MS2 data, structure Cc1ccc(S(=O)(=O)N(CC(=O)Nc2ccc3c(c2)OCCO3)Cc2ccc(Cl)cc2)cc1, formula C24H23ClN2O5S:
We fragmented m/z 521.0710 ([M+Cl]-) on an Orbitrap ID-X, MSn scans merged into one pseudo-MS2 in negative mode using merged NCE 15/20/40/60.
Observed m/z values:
        mass    INTENSITY        label
      63.962         0.90         O2S-
      91.055         0.48        C7H7-
     107.050         0.06       C7H7O-
     155.017         1.00     C7H7O2S-
     485.095         0.06 C24H22ClN2O5S-
